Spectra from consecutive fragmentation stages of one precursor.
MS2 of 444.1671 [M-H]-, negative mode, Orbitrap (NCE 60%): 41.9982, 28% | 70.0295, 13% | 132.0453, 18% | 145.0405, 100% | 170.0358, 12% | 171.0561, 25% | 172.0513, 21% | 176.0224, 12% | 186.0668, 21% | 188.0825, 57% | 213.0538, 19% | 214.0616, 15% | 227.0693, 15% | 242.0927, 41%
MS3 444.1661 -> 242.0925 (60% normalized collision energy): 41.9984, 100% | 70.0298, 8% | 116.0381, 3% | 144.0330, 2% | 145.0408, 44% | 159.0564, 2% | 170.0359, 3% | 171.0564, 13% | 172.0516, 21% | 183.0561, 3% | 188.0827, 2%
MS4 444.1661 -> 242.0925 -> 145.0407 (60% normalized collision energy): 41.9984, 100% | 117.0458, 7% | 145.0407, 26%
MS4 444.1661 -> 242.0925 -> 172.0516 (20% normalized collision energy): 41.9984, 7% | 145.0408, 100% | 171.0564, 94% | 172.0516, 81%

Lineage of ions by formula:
C24H22N5O4- -(C11H10N2O2)-> C13H12N3O2- -(C5H7NO)-> C8H5N2O-
C24H22N5O4- -(C11H10N2O2)-> C13H12N3O2- -(C4H6O)-> C9H6N3O-
FORMULA	C24H23N5O4
SMILES	CC1NC2N(C1=O)c1ccccc1C2(O)CC1C(=O)NC(C)c2nc3ccccc3c(=O)n21
NAME	Fumiquinazoline a
MAIN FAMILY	Trichocomaceae
